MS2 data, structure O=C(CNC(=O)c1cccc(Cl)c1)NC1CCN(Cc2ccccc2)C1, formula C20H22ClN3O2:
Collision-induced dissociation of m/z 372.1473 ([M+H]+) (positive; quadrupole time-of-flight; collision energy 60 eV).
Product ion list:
{91.055; 100 | 111.001; 16 | 138.996; 24}
Collision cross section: 193.4
